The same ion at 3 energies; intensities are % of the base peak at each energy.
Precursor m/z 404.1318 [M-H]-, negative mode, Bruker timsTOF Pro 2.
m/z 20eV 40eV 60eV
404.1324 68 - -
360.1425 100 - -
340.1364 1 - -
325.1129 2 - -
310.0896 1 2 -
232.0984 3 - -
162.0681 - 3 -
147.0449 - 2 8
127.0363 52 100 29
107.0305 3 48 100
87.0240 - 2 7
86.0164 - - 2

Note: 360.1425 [C20H20F2NO3-] is the top peak at low CE, replaced by 107.0305 [C7H4F-] once the energy is high.
Question: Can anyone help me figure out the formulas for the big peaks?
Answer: 360.1425 C20H20F2NO3-; 127.0363 C7H5F2-; 107.0305 C7H4F-
Question: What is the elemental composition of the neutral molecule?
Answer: C21H21F2NO5
Question: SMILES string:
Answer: COc1cc2c(cc1OC)C(CC(=O)O)N(C(=O)c1cc(F)c(C)cc1F)CC2
